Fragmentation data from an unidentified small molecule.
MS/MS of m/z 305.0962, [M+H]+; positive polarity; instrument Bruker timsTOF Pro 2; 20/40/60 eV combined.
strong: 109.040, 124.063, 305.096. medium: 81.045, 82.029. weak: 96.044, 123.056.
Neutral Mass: 304.0882
Precursor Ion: C15H17N2O3S+
Fragments: 124.063 C6H8N2O+; 109.040 C5H5N2O+; 81.045 C4H5N2+
Formula: C15H16N2O3S
Rdbe: 9
Groups: methoxy, sulfonamide, benzene ring, pyridine
Smiles: O=S(=O)(Nc1ccc(OC)nc1)c1ccc2c(c1)CCC2
Name: N-(6-methoxypyridin-3-yl)-2,3-dihydro-1H-indene-5-sulfonamide
